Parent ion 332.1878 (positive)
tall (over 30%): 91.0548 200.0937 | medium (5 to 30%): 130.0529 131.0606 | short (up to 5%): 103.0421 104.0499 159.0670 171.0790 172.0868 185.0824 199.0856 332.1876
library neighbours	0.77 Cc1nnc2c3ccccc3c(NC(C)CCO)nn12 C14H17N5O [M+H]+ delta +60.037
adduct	[M+H]+
formula	C20H21N5
fragments	200.0937 C10H10N5+, 199.0856 C10H9N5+, 104.0499 C7H6N+, 91.0548 C7H7+
diagnostic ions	91.0548 = benzyl/tropylium
smiles	CCCC(Nc1nn2c(C)nnc2c2ccccc12)c1ccccc1
name	3-methyl-N-(1-phenylbutyl)-[1,2,4]triazolo[3,4-a]phthalazin-6-amine
instrument	Bruker timsTOF Pro 2
collision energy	40 eV
ccs	183.8
